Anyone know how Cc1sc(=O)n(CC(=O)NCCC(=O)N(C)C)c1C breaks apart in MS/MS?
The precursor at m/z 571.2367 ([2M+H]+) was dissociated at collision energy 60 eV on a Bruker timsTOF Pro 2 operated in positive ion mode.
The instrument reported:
MAJOR: [142.0325 [C6H8NOS+], 170.0276 [C7H8NO2S+]]
MODERATE: [100.0763 [C5H10NO+], 114.0379 [C5H8NS+], 241.0638 [C10H13N2O3S+]]
MINOR: [87.0264, 117.1021 [C5H13N2O+]]
